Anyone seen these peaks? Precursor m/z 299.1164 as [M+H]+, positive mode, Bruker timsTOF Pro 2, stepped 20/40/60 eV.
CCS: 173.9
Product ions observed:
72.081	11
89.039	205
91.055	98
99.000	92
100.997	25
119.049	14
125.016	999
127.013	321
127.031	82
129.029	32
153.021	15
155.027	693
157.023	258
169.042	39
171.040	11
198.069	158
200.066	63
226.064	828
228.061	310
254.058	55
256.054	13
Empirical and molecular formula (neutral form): C14H19ClN2O3. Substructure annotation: amide, benzene ring, aryl chloride. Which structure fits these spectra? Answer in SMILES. CCNC(=O)C(C)NC(=O)COc1ccc(Cl)cc1C. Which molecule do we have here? 2-[2-(4-chloro-2-methylphenoxy)acetamido]-N-ethylpropanamide.
